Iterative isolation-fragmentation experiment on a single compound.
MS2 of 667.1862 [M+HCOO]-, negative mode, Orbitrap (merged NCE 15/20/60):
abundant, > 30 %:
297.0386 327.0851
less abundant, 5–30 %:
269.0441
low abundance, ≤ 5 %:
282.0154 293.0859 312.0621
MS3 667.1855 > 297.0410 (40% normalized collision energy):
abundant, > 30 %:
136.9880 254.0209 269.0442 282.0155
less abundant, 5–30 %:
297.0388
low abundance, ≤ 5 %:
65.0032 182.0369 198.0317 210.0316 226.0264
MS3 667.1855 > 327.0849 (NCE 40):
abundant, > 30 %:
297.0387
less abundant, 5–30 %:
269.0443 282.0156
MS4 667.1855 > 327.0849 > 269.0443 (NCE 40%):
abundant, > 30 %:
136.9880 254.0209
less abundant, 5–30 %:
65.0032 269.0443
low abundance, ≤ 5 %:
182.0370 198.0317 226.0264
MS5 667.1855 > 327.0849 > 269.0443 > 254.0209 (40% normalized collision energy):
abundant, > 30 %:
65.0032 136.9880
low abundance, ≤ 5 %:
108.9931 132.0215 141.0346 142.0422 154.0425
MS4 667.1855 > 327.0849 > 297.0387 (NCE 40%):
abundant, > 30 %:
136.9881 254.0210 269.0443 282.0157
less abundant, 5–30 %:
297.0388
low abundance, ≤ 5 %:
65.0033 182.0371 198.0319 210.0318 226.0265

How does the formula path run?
C30H35O17- -(C12H20O11)-> C18H15O6- -(C3H6O)-> C15H9O5- -(CH3)-> C14H6O5-
C30H35O17- -(C12H20O11)-> C18H15O6- -(C2H6)-> C16H9O6-
- What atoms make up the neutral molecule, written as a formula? C29H34O15
- Predicted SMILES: COc1ccc(-c2coc3c(OC)c(OC)cc(OC4OC(CO)C(O)C(O)C4OC4OCC(O)C(O)C4O)c3c2=O)cc1
